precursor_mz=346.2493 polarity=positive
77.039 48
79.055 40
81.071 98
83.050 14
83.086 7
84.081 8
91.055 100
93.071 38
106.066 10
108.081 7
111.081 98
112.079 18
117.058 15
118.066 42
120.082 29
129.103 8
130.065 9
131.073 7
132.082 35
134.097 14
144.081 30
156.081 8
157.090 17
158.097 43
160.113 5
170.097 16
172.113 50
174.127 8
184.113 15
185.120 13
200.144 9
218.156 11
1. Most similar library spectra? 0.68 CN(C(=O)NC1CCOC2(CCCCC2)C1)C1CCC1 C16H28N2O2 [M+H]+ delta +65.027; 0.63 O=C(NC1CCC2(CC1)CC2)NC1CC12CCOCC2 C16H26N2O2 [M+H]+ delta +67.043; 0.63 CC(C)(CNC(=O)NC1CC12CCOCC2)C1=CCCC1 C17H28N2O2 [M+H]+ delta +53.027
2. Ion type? [M+H]+
3. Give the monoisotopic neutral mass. 345.2416
4. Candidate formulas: C20H31N3O2 (+1.1 ppm), C17H32FN3O3 (-2.2 ppm), C15H32ClN7 (+3.6 ppm), C18H30F3N3 (+8.2 ppm), C17H35N3O2S (-8.6 ppm); 13 CHNOPSFCl formulas within 10 ppm
5. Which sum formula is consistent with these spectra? C20H31N3O2
6. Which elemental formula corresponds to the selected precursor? C20H32N3O2+
7. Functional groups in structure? amide; tertiary amine; aniline nitrogen; benzene ring; piperidine
8. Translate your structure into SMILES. CC1(CNc2ccccc2CN2CCCC(C(N)=O)C2)CCOCC1
9. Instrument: Bruker timsTOF Pro 2
10. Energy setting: 60 eV
11. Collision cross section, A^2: 181.9
